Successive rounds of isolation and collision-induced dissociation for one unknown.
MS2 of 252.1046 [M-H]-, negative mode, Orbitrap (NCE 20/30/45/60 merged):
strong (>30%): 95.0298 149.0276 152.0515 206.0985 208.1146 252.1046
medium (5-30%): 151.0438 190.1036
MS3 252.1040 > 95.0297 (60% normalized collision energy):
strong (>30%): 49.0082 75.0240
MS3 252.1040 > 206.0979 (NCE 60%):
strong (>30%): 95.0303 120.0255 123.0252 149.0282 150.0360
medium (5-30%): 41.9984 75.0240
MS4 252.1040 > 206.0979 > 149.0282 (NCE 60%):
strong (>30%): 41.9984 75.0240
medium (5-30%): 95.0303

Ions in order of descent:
C13H15FNO3- -(C7H11NO3)-> C6H4F-
C13H15FNO3- -(CH2O2)-> C12H13FNO- -(C4H9)-> C8H4FNO-
{"formula": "C13H16FNO3", "smiles": "CCC(C)N(CC(=O)O)C(=O)c1ccc(F)cc1"}
